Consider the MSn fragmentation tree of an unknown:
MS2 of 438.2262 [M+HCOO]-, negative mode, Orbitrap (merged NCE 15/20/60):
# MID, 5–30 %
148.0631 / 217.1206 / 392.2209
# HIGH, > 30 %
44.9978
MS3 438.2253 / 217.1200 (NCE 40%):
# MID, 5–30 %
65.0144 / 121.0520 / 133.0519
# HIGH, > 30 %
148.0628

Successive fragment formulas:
C22H28N7O3-, minus C12H15NO3 gives C10H13N6-
FORMULA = C21H27N7O
NAME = N-[1-(3,5-dimethylphenyl)ethyl]-4-{1-methyl-1H-pyrazolo[3,4-d]pyrimidin-4-yl}piperazine-1-carboxamide
SMILES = Cc1cc(C)cc(C(C)NC(=O)N2CCN(c3ncnc4c3cnn4C)CC2)c1
